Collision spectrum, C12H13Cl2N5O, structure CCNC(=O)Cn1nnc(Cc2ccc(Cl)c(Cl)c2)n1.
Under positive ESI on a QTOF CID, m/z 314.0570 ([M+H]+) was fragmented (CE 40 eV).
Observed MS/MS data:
Product m/z|norm. int.|Ion
72.044|2|C3H6NO+
84.082|2|
86.060|64|C4H8NO+
123.000|4|C7H4Cl+
126.091|6|
151.018|3|
158.977|100|C7H5Cl2+
179.036|4|
183.972|3|
184.979|4|
185.986|3|
